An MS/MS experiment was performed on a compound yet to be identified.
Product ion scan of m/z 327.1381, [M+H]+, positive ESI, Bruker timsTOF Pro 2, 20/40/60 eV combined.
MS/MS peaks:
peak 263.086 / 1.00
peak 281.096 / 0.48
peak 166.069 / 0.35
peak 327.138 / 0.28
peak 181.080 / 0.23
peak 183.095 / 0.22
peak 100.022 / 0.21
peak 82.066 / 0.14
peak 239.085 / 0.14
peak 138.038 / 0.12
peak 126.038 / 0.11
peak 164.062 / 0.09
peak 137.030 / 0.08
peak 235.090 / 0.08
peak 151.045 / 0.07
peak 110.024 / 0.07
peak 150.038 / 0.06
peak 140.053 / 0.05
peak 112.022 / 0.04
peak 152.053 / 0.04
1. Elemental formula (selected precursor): C15H23N2O4S+
2. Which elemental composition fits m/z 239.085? C11H15N2O2S+
3. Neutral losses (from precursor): C2H6O (ethanol) to 281.096; C4H8O2 (C4H8O2) to 239.085
4. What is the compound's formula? C15H22N2O4S
5. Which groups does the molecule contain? ester, amide, alcohol, piperidine, thiazole
6. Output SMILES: CCOC(=O)CC(O)C(=O)N1CCC(c2nc(C)cs2)CC1
7. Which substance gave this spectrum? ethyl 3-hydroxy-4-[4-(4-methyl-1,3-thiazol-2-yl)piperidin-1-yl]-4-oxobutanoate
